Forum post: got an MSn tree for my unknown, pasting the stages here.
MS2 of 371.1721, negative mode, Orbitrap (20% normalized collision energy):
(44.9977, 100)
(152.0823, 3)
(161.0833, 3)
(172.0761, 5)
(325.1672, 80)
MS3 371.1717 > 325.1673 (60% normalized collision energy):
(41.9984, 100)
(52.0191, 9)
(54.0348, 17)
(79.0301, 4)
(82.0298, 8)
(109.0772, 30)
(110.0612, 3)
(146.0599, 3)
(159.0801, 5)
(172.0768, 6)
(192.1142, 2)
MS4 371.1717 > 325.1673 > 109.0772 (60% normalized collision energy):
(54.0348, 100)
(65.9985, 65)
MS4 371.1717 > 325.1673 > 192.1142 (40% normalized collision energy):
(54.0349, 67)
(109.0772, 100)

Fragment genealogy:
C19H23N4O4- -(CH2O2)-> C18H21N4O2- -(C12H12N2O2)-> C6H9N2-
C19H23N4O4- -(CH2O2)-> C18H21N4O2- -(C8H7NO)-> C10H14N3O-
adduct: [M+HCOO]-
formula: C18H22N4O2
smiles: CCc1nn(C)cc1C(=O)NC1CCC(=O)NC1c1ccccc1
